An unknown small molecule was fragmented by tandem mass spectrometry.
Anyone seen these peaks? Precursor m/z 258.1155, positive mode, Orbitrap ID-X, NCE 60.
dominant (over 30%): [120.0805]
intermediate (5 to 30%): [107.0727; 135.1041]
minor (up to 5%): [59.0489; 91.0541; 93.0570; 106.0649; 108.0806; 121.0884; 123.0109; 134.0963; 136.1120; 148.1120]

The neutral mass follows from [M+H]+ as 258.1155 - 1.0073 = 257.1082 Da.
Mass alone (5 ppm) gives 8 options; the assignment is C12H19NO3S, error -1.3 ppm, RDBE 4.
Assign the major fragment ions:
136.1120 C9H14N+, loss of C3H6O3S
135.1041 C9H13N+, loss of C3H7O3S
120.0805 C8H10N+, loss of C4H10O3S
108.0806 C7H10N+, loss of C5H10O3S
107.0727 C7H9N+, loss of C5H11O3S
106.0649 C7H8N+, loss of C5H12O3S
Output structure CCN(CCCS(=O)(=O)O)c1cccc(C)c1, formula C12H19NO3S.
Chemical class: Toluenes
